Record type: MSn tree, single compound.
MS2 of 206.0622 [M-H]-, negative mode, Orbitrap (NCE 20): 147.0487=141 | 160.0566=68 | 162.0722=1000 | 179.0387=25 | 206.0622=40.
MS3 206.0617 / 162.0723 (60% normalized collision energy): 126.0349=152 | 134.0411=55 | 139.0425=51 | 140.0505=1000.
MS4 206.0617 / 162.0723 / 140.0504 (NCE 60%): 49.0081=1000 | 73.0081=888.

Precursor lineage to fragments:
C11H9FNO2-, minus CO2 gives C10H9FN-, minus FH3 gives C10H6N-
1. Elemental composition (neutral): C11H10FNO2
2. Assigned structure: c1cc(F)cc2c(CC(=O)O)c(C)[nH]c12
